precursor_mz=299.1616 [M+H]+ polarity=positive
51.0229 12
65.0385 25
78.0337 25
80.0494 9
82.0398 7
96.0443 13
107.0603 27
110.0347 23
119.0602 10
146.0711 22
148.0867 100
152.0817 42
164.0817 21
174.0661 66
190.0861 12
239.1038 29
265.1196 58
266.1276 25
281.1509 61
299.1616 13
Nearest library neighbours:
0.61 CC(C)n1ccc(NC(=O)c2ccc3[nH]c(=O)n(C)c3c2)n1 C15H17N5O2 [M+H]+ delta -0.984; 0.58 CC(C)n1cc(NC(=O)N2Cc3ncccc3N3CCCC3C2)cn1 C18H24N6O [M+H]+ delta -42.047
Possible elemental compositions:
C15H18N6O (+0.4 ppm), C7H20ClFN10 (-0.6 ppm), C13H27ClO5 (-1.3 ppm), C15H26N2S2 (+2.0 ppm), C14H22N2O5 (+4.9 ppm); 15 CHNOPSFCl formulas within 5 ppm
MolecularFormula:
C15H18N6O
Structural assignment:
Cc1nn(C)c2ncc(C(=O)Nc3cc(C(C)C)[nH]n3)cc12
Instrument:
Orbitrap ID-X, MSn scans merged into one pseudo-MS2
Energy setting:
stepped or merged NCE 20/30/40/60
